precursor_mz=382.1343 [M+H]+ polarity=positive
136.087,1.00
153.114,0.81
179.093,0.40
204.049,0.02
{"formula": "C16H20FN5O3S", "fragments": "179.093 C8H11N4O+; 153.114 C7H13N4+; 136.087 C7H10N3+", "groups": "sulfone; urea; benzene ring; aryl fluoride", "smiles": "CCS(=O)(=O)c1cc(F)ccc1NC(=O)NC1CCCn2nc(C)nc21", "instrument": "Orbitrap ID-X", "collision_energy": "NCE 30%"}
